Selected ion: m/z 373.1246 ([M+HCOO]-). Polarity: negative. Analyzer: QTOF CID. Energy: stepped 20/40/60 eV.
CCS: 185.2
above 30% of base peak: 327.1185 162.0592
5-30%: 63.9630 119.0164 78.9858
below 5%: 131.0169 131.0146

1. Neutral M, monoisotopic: 328.1257
2. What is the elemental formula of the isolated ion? C16H22FN2O5S-
3. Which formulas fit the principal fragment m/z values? 327.1185 C15H20FN2O3S-, 162.0592 C6H12NO2S-, 119.0164 C4H7O2S-, 78.9858 CH3O2S-, 63.9630 O2S-
4. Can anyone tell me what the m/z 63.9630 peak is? O2S-
5. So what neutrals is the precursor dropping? CH2O2 (formic acid from the adduct) to 327.1185
6. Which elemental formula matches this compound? C15H21FN2O3S
7. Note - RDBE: 6
8. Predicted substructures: amide; tertiary amine; benzene ring; aryl fluoride
9. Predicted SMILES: Cc1cc(CNC(=O)CC2CS(=O)(=O)CCN2C)ccc1F
10. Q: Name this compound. N-[(4-fluoro-3-methylphenyl)methyl]-2-(4-methyl-1,1-dioxo-1lambda6-thiomorpholin-3-yl)acetamide
